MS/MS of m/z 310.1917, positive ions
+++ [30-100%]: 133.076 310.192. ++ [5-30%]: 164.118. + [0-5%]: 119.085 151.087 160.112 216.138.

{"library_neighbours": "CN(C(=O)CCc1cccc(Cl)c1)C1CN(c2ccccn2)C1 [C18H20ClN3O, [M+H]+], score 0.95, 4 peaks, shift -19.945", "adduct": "[M+H]+", "formula": "C19H23N3O", "fragments": "164.118 C9H14N3+; 133.076 C8H9N2+", "smiles": "CCC(C(=O)N(C)C1CN(c2ccccn2)C1)c1ccccc1", "instrument": "Orbitrap ID-X", "collision_energy": "NCE 20"}
